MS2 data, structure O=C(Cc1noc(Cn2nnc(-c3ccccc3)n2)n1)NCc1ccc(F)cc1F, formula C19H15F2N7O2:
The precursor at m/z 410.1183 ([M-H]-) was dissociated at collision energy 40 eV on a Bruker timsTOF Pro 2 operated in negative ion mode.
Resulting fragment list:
- Major, over 30%: 117.0455 145.0521
- Moderate, 5 to 30%: 89.0402 162.0357 168.0265
- Minor, up to 5%: 113.0194 116.0493 148.0206 168.0558 172.0524 185.0702 189.0473
CCS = 189.6
